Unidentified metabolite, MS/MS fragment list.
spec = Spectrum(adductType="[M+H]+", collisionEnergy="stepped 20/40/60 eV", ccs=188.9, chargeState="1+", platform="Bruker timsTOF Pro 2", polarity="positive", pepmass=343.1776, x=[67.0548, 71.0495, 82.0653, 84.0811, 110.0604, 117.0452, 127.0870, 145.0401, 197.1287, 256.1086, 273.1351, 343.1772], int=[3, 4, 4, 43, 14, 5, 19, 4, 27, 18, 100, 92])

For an [M+H]+ ion, the uncharged species has mass 343.1776 - 1.0073 = 342.1703 Da.
47 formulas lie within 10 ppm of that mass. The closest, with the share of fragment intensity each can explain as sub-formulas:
C18H22N4O3 +3.3 ppm, 100%
C12H23N8O2P +6.3 ppm, 100%
C11H19FN10O2 +7.8 ppm, 100%
Rather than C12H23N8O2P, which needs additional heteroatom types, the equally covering C18H22N4O3 is selected (+3.3 ppm, RDBE 10).
My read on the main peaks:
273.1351 C14H17N4O2+, loss of C4H6O
256.1086 C14H14N3O2+, loss of C4H9NO
197.1287 C10H17N2O2+, loss of C8H6N2O
127.0870 C6H11N2O+, loss of C12H12N2O2
117.0452 C7H5N2+, loss of C11H18N2O3
110.0604 C6H8NO+, loss of C12H15N3O2
84.0811 C5H10N+, loss of C13H13N3O3; tetrahydropyridinium (piperidine type)
Annotation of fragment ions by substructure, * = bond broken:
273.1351 *NC1CCCN(C(=O)C(=O)Nc2cccc(C#N)c2)C1
256.1086 *C1CCCN(C(=O)C(=O)Nc2cccc(C#N)c2)C1
197.1287 *C(=O)N1CCCC(NC(=O)C(C)C)C1
117.0452 *Nc1cccc(C#N)c1
Best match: C1(NC(=O)C(C)C)CCCN(C(=O)C(=O)Nc2cccc(C#N)c2)C1 [C18H22N4O3]
